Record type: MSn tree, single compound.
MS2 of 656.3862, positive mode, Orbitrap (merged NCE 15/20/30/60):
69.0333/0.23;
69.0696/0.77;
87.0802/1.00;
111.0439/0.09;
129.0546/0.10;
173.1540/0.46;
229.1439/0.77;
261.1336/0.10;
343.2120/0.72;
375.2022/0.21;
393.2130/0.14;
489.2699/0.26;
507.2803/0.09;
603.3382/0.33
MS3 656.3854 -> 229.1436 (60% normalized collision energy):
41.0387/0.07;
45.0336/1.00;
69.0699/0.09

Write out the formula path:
C30H58NO14+ -(C18H37NO10)-> C12H21O4+
{"adduct": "[M+NH4]+", "formula": "C30H54O14", "class": "Peptidomimetics / Depsipeptides", "smiles": "CCC(C)C(O)C(=O)OC(C(=O)OC(C(=O)OC(C(=O)OCC(O)C(O)C(O)C(O)CO)C(C)CC)C(C)CC)C(C)CC"}
